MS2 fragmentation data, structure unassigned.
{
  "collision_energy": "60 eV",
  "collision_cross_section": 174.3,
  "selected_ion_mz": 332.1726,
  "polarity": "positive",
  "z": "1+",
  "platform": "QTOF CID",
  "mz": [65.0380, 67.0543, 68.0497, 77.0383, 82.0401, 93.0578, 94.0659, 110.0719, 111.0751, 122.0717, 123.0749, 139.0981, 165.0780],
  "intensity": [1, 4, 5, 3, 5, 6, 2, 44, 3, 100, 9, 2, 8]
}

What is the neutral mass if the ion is [M+H]+? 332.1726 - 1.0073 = 331.1653 Da.
Note: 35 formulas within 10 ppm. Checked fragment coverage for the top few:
C13H22FN5O4 -0.8 ppm, 99%
C14H26N3O4P -2.3 ppm, 99%
C16H21N5O3 +2.7 ppm, 99%
C15H26ClN3O3 -2.9 ppm, 99%
Rather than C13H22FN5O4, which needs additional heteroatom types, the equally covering C16H21N5O3 is selected (+2.7 ppm, RDBE 9).
Interpreting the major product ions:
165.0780 C7H9N4O+, loss of C9H13NO2
122.0717 C6H8N3+, loss of C10H14N2O3
110.0719 C5H8N3+, loss of C11H14N2O3
82.0401 C3H4N3+, loss of C13H18N2O3
67.0543 C5H7+, loss of C11H15N5O3
Annotation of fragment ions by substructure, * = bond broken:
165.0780 *C(=O)NCc1nnc2n1CCC2
122.0717 *Cc1nnc2n1CCC2
110.0719 *c1nnc2n1CCC2
So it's c1cccc(OCC(O)CNC(=O)NCc2nnc3n2CCC3)c1, which fits C16H21N5O3.
